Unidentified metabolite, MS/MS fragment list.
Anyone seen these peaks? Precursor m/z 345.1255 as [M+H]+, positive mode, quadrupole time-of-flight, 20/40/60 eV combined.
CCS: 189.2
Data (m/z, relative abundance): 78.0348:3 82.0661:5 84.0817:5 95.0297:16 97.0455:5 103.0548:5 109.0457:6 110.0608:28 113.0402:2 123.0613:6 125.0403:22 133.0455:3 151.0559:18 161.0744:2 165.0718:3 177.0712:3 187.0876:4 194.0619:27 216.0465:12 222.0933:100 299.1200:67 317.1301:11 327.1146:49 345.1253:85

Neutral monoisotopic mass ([M+H]+): 345.1255 - 1.0073 = 344.1182 Da
10 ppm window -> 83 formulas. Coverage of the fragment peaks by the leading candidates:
C15H18F2N2O5 -0.4 ppm, 96%
C11H17FN8O2S +0.9 ppm, 100%
C18H17FN2O4 +2.9 ppm, 100%
C16H14F2N6O -4.3 ppm, 96%
Candidate C18H17FN2O4 preferred (+2.9 ppm, RDBE 11); candidates such as C11H17FN8O2S achieve the same coverage only with more heteroatom kinds.
Interpreting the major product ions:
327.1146 C18H16FN2O3+, loss of water (H2O)
299.1200 C17H16FN2O2+, loss of formic acid (or H2O + CO) (CH2O2)
222.0933 C12H13FNO2+, loss of C6H5NO2
194.0619 C10H9FNO2+, loss of C8H9NO2
125.0403 C7H6FO+, loss of C11H12N2O3
Pretty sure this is O=C(O)c1ccc(C(=O)N2CCC(Oc3ccc(F)cc3)CC2)cn1 - formula checks out as C18H17FN2O4.
